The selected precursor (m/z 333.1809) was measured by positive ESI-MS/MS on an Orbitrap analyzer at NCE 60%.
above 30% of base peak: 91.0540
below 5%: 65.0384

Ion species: [M+H]+
Molecular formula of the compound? C18H24N2O4
Composition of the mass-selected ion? C18H25N2O4+
Which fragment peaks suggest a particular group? 91.0540 = benzyl/tropylium
Structural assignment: CC(C)(C)OC(=O)N1CC2CC1C(C(=O)O)N2Cc1ccccc1
